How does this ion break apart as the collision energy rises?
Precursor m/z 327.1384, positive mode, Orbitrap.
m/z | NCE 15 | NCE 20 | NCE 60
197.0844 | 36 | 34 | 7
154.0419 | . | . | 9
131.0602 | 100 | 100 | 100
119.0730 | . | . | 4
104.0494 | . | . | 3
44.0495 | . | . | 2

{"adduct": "[M+H]+", "fragments": "197.0844 C10H14ClN2+, 131.0602 C8H7N2+", "formula": "C18H19ClN4", "smiles": "Clc1ccc(N2CCN(Cc3c[nH]c4ncccc34)CC2)cc1"}
